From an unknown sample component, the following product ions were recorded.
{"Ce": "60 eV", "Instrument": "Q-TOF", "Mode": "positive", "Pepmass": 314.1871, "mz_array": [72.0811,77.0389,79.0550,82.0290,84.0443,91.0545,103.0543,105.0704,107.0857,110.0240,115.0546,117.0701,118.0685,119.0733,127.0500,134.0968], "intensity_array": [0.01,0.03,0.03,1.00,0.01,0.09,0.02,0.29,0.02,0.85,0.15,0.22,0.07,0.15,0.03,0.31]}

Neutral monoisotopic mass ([M+H]+): 314.1871 - 1.0073 = 313.1798 Da
With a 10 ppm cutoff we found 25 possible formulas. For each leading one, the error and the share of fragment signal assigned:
C15H24FN3O3 -1.1 ppm, 91%
C18H23N3O2 +2.5 ppm, 96%
C16H28NO3P -2.7 ppm, 92%
C15H27N3O2S -8.2 ppm, 94%
Tie-break: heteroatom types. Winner C18H23N3O2 (+2.5 ppm, RDBE 9); runner-up C15H27N3O2S needs more element kinds.
Formulas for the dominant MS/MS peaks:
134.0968 C9H12N+, loss of C9H12N2O2
127.0500 C5H7N2O2+, loss of C13H17N
119.0733 C8H9N+, loss of C10H15N2O2
117.0701 C9H9+, loss of C9H15N3O2
115.0546 C9H7+, loss of C9H17N3O2
110.0240 C5H4NO2+, loss of C13H20N2
105.0704 C8H9+, loss of C10H15N3O2
91.0545 C7H7+, loss of C11H17N3O2; benzyl/tropylium
82.0290 C4H4NO+, loss of C14H20N2O
Q: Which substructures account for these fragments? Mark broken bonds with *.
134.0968 *N1CCc2ccccc2C1
127.0500 *NC(=O)c1cc(C)no1
117.0701 *CCc1ccccc1C*
115.0546 *CCc1ccccc1C*
Verdict: Cc1cc(C(=O)NCC(C)(C)N2CCc3ccccc3C2)on1 (formula C18H23N3O2).
